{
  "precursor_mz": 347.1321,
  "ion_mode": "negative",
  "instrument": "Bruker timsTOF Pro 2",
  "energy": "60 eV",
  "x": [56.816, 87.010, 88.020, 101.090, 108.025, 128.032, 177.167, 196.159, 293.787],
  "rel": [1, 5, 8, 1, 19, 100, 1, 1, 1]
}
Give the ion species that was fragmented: [M-H]-. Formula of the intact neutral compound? C17H18F2N4O2. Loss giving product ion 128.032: C11H13N3O2. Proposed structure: CCNC(=O)c1ccc(N(C)CC(=O)Nc2cc(F)cc(F)c2)nc1.
